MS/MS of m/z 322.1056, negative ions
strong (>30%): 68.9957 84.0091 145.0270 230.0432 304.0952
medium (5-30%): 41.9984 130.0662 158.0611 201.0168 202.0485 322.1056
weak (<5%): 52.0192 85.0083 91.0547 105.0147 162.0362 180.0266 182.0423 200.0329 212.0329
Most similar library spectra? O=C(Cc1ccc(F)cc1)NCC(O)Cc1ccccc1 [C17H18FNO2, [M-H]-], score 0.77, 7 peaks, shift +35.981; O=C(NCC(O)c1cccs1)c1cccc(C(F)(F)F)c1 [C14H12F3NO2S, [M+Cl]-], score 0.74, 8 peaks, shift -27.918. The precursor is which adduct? [M-H]-. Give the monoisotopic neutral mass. 323.1133. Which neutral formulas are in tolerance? C12H17ClF3N5 (+1.3 ppm), C17H16F3NO2 (-1.4 ppm), C13H22ClNO6 (-2.1 ppm), C13H23FNO3PS (+2.6 ppm), C10H16F3N7S (-3.5 ppm); 29 CHNOPSFCl formulas within 5 ppm. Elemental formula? C17H16F3NO2. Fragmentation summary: 304.0952 C17H13F3NO-, 230.0432 C10H7F3NO2-, 145.0270 C7H4F3-, 84.0091 C3H2NO2-, 68.9957 CF3-. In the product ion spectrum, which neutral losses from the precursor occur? H2O (water) to 304.0952, C7H8 (toluene) to 230.0432. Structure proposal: O=C(NCC(O)Cc1ccccc1)c1cccc(C(F)(F)F)c1. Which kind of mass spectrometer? Orbitrap ID-X, MSn scans merged into one pseudo-MS2. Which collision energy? stepped or merged NCE 20/30/40/60.
